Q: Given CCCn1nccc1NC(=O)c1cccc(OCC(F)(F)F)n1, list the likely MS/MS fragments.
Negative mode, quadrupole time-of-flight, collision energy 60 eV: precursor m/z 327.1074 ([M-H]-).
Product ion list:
strong (>30%): 136.0204 88.0196 116.0138 108.0227
medium (5-30%): 74.0037 89.0023 89.9983 78.0349 79.0000 65.9989 68.9963
weak (<5%): 94.0323 93.0211
Collision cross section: 174.3
